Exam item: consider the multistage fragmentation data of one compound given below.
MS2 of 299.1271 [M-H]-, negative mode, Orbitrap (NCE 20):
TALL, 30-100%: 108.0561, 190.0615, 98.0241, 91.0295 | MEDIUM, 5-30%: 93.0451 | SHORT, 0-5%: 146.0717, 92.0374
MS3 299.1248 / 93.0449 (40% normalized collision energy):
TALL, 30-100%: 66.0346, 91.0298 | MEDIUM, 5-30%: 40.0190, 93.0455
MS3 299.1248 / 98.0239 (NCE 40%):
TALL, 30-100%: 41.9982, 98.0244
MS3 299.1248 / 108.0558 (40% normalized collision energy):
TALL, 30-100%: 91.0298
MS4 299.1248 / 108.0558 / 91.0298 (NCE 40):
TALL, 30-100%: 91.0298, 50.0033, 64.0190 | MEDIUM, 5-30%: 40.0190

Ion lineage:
C14H15N6O2-, minus C9H10N4O2 gives C5H5N2-
C14H15N6O2-, minus C10H11N5 gives C4H4NO2-
C14H15N6O2-, minus C9H9N3O2 gives C5H6N3-, minus H3N gives C5H3N2-
Suggest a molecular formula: C14H16N6O2. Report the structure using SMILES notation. O=C(CCC(=O)NN=Cc1ccc[nH]1)NN=Cc1ccc[nH]1.
